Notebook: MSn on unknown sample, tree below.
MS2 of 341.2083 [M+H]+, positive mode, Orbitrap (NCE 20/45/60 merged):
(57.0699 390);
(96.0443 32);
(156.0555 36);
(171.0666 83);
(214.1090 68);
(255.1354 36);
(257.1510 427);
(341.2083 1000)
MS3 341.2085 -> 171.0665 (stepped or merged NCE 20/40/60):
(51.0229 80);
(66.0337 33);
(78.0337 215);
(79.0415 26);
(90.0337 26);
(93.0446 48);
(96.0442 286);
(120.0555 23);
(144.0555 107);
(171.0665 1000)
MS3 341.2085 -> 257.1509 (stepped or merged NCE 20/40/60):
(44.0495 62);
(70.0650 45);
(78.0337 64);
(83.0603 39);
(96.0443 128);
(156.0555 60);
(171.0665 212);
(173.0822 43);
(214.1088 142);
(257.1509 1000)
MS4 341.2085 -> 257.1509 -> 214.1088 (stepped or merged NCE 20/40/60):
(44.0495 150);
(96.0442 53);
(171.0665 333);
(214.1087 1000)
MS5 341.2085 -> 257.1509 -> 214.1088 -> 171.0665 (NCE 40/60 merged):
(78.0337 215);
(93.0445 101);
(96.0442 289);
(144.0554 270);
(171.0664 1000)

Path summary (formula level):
C18H25N6O+ -(C9H18N2O)-> C9H7N4+
C18H25N6O+ -(C5H8O)-> C13H17N6+ -(C2H5N)-> C11H12N5+ -(C2H5N)-> C9H7N4+
1. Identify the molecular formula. C18H24N6O
2. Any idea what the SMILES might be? CC(C)(C)C(=O)N1CCN(c2ccc(Nc3ccccn3)nn2)CC1
